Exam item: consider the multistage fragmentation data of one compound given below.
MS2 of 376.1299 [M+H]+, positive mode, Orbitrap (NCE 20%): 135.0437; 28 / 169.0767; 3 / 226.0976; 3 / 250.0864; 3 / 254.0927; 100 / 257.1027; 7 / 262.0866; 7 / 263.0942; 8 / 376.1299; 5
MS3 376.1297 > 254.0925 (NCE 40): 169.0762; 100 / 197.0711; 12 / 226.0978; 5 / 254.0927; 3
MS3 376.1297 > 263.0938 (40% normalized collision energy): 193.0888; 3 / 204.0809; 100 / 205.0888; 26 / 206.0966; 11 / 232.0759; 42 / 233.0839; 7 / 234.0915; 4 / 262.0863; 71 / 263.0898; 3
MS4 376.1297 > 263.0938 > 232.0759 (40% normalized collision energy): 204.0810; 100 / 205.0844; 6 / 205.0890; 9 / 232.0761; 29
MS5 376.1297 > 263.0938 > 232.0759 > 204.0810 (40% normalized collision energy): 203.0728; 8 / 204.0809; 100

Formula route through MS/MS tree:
C21H18N3O4+ -(C7H6O2)-> C14H12N3O2+
C21H18N3O4+ -(C4H5N2O2)-> C17H13NO2+ -(CH3O)-> C16H10NO+ -(CO)-> C15H10N+
Q: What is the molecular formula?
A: C21H17N3O4
Q: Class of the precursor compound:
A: Indoles and derivatives / Pyridoindoles
Q: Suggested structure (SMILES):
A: O=C1NCC(=O)N2C1Cc1c([nH]c3ccccc13)C2c1ccc2c(c1)OCO2
Q: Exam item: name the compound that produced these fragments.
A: Nortadalafil
